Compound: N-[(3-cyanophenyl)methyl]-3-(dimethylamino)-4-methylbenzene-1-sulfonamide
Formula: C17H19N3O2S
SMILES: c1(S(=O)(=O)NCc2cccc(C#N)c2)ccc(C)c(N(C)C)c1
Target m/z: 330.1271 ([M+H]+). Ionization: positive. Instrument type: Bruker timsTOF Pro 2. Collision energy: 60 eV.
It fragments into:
77.0388 Th / 13, 91.0545 Th / 20, 93.0703 Th / 8, 106.0654 Th / 100, 116.0499 Th / 7, 118.0655 Th / 7, 120.0809 Th / 67, 135.1021 Th / 10
CCS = 171.1
